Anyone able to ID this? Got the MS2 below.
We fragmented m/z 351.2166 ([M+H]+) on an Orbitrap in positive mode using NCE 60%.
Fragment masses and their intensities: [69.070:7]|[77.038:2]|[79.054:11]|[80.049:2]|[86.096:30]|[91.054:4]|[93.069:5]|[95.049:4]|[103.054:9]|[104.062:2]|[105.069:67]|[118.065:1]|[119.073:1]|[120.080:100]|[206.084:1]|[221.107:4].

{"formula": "C21H26N4O", "smiles": "CC(C)(C)C(N)C(=O)NCc1cccc(Cn2cnc3ccccc32)c1"}
